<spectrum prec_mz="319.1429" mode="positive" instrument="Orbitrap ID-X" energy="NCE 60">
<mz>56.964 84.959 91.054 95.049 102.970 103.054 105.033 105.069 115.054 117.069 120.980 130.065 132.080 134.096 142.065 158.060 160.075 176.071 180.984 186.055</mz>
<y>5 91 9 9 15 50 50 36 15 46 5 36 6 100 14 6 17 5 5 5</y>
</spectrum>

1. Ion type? [M+H]+
2. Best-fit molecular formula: C20H18N2O2
3. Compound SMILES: O=C(Cc1cc(-c2ccccc2)on1)N1CCc2ccccc2C1
